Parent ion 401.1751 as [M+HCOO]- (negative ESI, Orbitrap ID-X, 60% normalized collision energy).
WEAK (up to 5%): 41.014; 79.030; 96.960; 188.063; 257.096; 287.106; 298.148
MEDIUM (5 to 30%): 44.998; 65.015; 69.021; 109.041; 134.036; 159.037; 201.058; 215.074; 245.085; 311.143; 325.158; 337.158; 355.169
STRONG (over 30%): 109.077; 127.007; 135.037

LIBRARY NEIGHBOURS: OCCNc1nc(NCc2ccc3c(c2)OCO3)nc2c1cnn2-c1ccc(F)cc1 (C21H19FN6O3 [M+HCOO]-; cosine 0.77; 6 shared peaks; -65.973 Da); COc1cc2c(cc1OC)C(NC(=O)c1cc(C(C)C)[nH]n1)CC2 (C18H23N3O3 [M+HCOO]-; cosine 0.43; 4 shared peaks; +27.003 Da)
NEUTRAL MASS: 356.1761
FORMULA: C18H21FN6O
FRAGMENTS: 355.169 C18H20FN6O-; 337.158 C18H18FN6-; 325.158 C17H18FN6-; 311.143 C16H16FN6-; 215.074 C11H8FN4-
NEUTRAL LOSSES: CH2O2 (formic acid from the adduct) to 355.169
SMILES: c12nc(NC3CCCC3)nc(NCCO)c1cnn2-c1ccc(F)cc1
